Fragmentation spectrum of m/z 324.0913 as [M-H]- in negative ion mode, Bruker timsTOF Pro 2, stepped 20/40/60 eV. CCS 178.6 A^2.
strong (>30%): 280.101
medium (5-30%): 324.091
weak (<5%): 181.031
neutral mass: 325.0984
candidate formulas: C15H19NO5S (+0.6 ppm), C9H17F5N3O2P (+2.2 ppm), C15H17ClFN3O2 (-2.3 ppm), C11H21ClN3O4P (+8.5 ppm), C13H13F6N3 (-8.6 ppm); 58 CHNOPSFCl formulas within 10 ppm
formula: C15H19NO5S
precursor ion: C15H18NO5S-
fragments: 280.101 C14H18NO3S-; 181.031 C9H9O2S-
smiles: O=S(=O)(c1ccc2c(c1)CCC2)N1CCOCC1CC(=O)O
